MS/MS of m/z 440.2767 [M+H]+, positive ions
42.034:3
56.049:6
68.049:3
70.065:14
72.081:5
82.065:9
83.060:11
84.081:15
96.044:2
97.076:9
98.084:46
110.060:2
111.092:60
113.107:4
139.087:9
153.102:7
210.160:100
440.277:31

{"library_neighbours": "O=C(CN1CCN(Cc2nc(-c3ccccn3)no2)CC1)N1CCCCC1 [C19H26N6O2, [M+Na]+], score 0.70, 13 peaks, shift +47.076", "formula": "C23H33N7O2", "precursor_ion": "C23H34N7O2+", "fragments": "210.160 C11H20N3O+, 139.087 C7H11N2O+, 111.092 C6H11N2+, 98.084 C5H10N2+, 84.081 C5H10N+, 83.060 C4H7N2+, 82.065 C5H8N+, 70.065 C4H8N+", "diagnostic_ions": "84.081 = tetrahydropyridinium (piperidine type), 70.065 = pyrrolinium (proline/pyrrolidine immonium)", "groups": "amide, tertiary amine, pyridine, piperidine, piperazine, pyrrolidine", "smiles": "C1CCN(C(=O)CN2CCN(Cc3nc(-c4ccc(N5CCCCC5)nc4)no3)CC2)C1", "instrument": "Orbitrap ID-X, MSn scans merged into one pseudo-MS2", "collision_energy": "NCE 20/30/40/60 merged"}
